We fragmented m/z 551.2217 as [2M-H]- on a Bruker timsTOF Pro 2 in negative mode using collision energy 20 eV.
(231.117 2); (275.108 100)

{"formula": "C11H20N2O4S", "smiles": "N1(S(=O)(=O)N2CCCC(C)C2)CCC(C(=O)O)C1"}
